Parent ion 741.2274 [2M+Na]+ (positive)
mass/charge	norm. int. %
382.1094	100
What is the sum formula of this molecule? C19H21NO4S
Fragment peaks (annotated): 382.1094 C19H21NNaO4S+
Which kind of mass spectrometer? Bruker timsTOF Pro 2
Which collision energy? stepped 20/40/60 eV
Collision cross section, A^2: 245.3
